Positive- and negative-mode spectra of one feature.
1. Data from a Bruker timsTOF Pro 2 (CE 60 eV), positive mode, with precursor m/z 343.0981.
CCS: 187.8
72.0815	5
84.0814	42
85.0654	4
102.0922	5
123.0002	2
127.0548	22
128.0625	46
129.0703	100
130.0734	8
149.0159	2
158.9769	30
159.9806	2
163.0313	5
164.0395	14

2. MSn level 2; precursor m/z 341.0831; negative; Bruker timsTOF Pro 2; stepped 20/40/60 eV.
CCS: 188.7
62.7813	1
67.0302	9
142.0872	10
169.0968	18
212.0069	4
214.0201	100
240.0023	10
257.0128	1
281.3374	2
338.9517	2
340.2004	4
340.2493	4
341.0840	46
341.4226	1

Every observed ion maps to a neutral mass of 342.0908 from 343.0981 as [M+H]+, 342.0904 from 341.0831 as [M-H]-.
What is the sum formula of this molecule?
C16H20Cl2N2O2
Main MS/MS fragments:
from the [M+H]+ precursor, 158.9769 C7H5Cl2+; 129.0703 C10H9+; 128.0625 C10H8+; 127.0548 C10H7+; 84.0814 C5H10N+
SMILES:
CC1OCCC1NC(=O)NC1CC(c2ccc(Cl)c(Cl)c2)C1
